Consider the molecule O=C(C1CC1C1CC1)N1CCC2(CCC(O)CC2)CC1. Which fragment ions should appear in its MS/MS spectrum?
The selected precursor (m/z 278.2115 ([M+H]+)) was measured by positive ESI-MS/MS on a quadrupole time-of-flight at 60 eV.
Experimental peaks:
65.039 / 60
67.054 / 87
77.039 / 762
78.034 / 34
79.054 / 999
80.049 / 58
81.070 / 460
82.065 / 52
91.055 / 515
93.070 / 203
94.065 / 141
103.055 / 37
105.070 / 215
107.086 / 114
108.081 / 68
109.089 / 36
110.060 / 59
122.097 / 52
136.113 / 44
170.154 / 52
